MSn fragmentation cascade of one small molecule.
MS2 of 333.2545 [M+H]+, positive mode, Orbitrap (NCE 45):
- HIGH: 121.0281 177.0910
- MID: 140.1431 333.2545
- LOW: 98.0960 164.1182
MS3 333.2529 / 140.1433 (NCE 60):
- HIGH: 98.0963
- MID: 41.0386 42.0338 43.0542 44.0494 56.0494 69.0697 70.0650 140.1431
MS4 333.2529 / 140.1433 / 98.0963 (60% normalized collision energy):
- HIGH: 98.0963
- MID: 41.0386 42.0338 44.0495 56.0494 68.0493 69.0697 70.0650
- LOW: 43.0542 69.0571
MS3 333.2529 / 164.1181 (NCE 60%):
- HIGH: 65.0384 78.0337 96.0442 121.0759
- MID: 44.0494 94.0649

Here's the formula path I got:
C20H33N2O2+, minus C11H15NO2 gives C9H18N+, minus C3H6 gives C6H12N+
1. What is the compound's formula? C20H32N2O2
2. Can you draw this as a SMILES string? CCCCOc1ccc(C(=O)NCC2CCN(C(C)C)CC2)cc1
